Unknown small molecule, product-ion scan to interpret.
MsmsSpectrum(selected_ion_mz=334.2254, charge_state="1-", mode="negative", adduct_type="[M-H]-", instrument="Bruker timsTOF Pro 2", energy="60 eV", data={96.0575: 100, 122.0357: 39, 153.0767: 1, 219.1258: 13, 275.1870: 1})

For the [M-H]- case the neutral comes to 334.2254 + 1.0073 = 335.2327 Da.
Note: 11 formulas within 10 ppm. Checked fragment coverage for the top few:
C17H29N5O2 +1.6 ppm, 100%
C17H37NOS2 +3.0 ppm, 75%
C12H30ClN9 +4.2 ppm, 99%
C16H33NO6 +5.6 ppm, 75%
C15H28F3N5 +8.9 ppm, 100%
The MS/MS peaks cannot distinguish C17H29N5O2 from C15H28F3N5. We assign C17H29N5O2 (+1.6 ppm error, RDBE 6).
Assigned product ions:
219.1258 C11H15N4O-, loss of C6H13NO
122.0357 C5H4N3O-, loss of C12H24N2O
96.0575 C4H6N3-, loss of C13H22N2O2
Substructure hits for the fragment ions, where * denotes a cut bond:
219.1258 *C1CCCCN1CC(=O)Nc1cc(C)nn1*
122.0357 *C(=O)Nc1cc(C)nn1*
96.0575 *Nc1cc(C)nn1*
We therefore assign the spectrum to O=C(CN1CCCCC1CC(N)=O)Nc1cc(C)nn1C(C)(C)C, a compound of formula C17H29N5O2.
